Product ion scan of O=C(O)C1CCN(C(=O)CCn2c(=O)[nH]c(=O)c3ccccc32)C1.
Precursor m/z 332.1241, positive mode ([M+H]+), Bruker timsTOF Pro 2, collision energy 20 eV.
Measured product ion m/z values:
Large (over 30%): 217.0617
Medium (5 to 30%): 332.1261; 175.0510; 170.0820
Small (up to 5%): 116.0711; 163.0509
Collision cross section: 175.7
